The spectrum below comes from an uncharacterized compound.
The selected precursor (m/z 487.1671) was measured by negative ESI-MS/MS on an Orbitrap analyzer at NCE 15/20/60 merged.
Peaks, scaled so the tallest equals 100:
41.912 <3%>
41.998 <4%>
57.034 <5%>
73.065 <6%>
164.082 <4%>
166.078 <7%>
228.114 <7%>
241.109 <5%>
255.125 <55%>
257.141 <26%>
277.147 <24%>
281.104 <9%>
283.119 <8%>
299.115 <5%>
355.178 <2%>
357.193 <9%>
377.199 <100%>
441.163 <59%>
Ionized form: [M+HCOO]-
Top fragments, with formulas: 441.163 C19H26FN4O5S-; 377.199 C19H26FN4O3-; 255.125 C14H15N4O-
Fragment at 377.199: C19H26FN4O3-
Precursor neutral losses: CH2O2 (formic acid from the adduct) to 441.163
Which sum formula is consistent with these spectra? C19H27FN4O5S
Top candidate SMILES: C(C)(C)(C)OC(=O)N1CCCC(C(=O)Nc2cc3c(cc2F)N(C)S(=O)(=O)N3C)C1
